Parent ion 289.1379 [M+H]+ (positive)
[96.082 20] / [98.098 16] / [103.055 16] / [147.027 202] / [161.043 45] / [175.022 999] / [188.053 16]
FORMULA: C16H20N2OS
PRECURSOR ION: C16H21N2OS+
FRAGMENTS: 175.022 C10H7OS+; 147.027 C9H7S+
SMILES: Cc1cccc2cc(C(=O)NCC3CCN(C)C3)sc12
NAME: 7-methyl-N-[(1-methylpyrrolidin-3-yl)methyl]-1-benzothiophene-2-carboxamide
INSTRUMENT: Bruker timsTOF Pro 2
COLLISION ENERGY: 40 eV
